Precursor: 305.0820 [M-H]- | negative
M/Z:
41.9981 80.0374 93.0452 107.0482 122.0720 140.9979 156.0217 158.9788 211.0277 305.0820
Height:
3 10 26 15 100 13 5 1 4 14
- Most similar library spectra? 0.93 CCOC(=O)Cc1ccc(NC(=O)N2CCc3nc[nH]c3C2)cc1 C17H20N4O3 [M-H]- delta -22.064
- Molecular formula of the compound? C14H15ClN4O2
- Fragment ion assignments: 122.0720 C6H8N3-; 107.0482 C5H5N3-; 93.0452 C5H5N2-
- What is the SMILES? COc1ccc(Cl)cc1NC(=O)N1CCc2nc[nH]c2C1
- Assigned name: N-(5-CHLORO-2-METHOXYPHENYL)-1H,4H,5H,6H,7H-IMIDAZO[4,5-C]PYRIDINE-5-CARBOXAMIDE
- Which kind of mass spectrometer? Orbitrap ID-X
- Which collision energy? merged NCE 20/30/60
